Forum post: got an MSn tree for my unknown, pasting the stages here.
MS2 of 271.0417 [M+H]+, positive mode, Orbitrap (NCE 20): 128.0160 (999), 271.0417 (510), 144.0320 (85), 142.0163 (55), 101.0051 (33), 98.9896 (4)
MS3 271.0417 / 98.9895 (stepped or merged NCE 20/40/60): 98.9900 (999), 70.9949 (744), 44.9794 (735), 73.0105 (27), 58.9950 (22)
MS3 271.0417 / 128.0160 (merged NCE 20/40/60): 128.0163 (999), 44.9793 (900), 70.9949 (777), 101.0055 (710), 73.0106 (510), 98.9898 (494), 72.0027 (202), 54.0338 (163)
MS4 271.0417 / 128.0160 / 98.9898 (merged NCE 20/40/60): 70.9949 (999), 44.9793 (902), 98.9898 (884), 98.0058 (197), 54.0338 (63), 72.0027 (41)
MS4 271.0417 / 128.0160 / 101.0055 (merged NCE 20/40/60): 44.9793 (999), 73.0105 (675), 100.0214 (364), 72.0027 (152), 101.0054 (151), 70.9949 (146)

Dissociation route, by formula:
C10H12ClN4OS+, minus C6H9ClN4 gives C4H3OS+
C10H12ClN4OS+, minus C5H6ClN3 gives C5H6NOS+, minus CH3N gives C4H3OS+
C10H12ClN4OS+, minus C5H6ClN3 gives C5H6NOS+, minus CHN gives C4H5OS+
formula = C10H11ClN4OS
smiles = COc1nscc1CN(C)c1ncncc1Cl
